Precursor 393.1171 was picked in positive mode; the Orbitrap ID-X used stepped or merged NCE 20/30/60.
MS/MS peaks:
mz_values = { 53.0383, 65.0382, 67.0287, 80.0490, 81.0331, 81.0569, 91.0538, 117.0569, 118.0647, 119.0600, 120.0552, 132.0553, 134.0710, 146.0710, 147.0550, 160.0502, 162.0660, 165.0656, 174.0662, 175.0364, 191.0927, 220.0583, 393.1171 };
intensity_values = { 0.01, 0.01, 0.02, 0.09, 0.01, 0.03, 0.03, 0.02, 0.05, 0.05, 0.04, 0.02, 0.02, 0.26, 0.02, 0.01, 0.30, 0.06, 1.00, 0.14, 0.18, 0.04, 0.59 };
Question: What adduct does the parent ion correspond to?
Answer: [M+H]+
Question: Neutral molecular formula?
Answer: C18H15F3N4O3
Question: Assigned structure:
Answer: c1cc(OC(F)(F)F)ccc1CC(=O)N1CCc2nc3cc[nH]n3c(=O)c2C1
